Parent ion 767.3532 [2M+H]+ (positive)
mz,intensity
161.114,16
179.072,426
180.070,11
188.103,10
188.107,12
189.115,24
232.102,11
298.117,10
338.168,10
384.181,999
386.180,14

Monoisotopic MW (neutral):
383.1733
Deduce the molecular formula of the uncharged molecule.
C22H25NO5
Main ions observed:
384.181 C22H26NO5+, 179.072 C10H11O3+
Substructures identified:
carboxylic acid, amide, methoxy, benzene ring, piperidine
Proper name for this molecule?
1-(4-ethoxy-3-methoxybenzoyl)-4-phenylpiperidine-4-carboxylic acid
Annotated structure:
CCOc1ccc(C(=O)N2CCC(C(=O)O)(c3ccccc3)CC2)cc1OC
Instrument:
Bruker timsTOF Pro 2
Collision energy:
40 eV
CCS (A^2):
278.1
